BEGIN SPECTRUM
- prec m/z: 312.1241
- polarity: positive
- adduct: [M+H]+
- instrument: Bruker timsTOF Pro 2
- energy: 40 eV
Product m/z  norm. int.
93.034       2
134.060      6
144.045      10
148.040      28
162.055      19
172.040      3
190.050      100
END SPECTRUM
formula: C18H17NO4
smiles: CCC(=O)Oc1cccc(N2C(=O)C3C4C=CC(C4)C3C2=O)c1
